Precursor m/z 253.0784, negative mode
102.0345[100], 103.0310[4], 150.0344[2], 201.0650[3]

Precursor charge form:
[M-H]-
Determine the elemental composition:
C15H11FN2O
Note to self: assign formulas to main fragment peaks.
102.0345 C7H4N-
Proposed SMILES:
Cc1ccc(NC(=O)c2cccc(C#N)c2)cc1F
Instrument:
Bruker timsTOF Pro 2
Collision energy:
60 eV
CCS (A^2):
157.8
